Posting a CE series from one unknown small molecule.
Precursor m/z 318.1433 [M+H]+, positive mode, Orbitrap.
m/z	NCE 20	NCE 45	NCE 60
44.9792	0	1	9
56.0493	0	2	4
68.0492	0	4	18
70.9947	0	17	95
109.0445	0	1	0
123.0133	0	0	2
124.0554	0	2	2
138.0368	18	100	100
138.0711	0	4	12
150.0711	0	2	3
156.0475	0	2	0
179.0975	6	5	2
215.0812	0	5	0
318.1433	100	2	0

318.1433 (C17H21FN3S+) is most intense at low collision energy but is overtaken by 138.0368 (C7H8NS+) at high collision energy.
Fragment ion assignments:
138.0711 C8H9FN+, 138.0368 C7H8NS+, 68.0492 C4H6N+
Predicted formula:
C17H20FN3S
SMILES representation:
Fc1ccccc1N1CCN(Cc2csc(C3CC3)n2)CC1
